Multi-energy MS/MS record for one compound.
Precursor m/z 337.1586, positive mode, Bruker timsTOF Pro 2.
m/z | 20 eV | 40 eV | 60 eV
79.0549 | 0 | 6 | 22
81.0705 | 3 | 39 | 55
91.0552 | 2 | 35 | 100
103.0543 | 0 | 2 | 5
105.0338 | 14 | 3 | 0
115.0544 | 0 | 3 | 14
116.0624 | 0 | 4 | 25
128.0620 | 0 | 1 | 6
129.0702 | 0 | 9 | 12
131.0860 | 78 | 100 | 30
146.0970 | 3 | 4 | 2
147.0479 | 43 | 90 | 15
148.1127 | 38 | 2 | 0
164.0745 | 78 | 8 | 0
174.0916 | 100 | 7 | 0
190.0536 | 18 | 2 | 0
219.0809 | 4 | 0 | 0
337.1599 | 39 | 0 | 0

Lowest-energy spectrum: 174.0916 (C11H12NO+) on top. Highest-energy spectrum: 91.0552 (C7H7+) on top.
PRECURSOR_TYPE: [M+H]+. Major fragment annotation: 190.0536 C7H12NO3S+; 174.0916 C11H12NO+; 164.0745 C6H14NO2S+; 148.1127 C10H14N+; 147.0479 C6H11O2S+; 131.0860 C10H11+; 129.0702 C10H9+; 116.0624 C9H8+. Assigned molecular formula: C17H24N2O3S. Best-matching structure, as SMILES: O=C(NCC1CCS(=O)(=O)CC1)NCC1CC1c1ccccc1. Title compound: 1-[(1,1-dioxo-1lambda6-thian-4-yl)methyl]-3-[(2-phenylcyclopropyl)methyl]urea.
